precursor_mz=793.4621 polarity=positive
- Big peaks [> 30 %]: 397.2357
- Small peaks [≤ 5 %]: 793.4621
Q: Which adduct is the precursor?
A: [2M+H]+
Q: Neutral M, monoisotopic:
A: 396.2274
Q: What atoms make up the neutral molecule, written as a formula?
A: C21H28N6O2
Q: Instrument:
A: Bruker timsTOF Pro 2
Q: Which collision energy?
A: 20 eV
Q: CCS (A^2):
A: 288.5
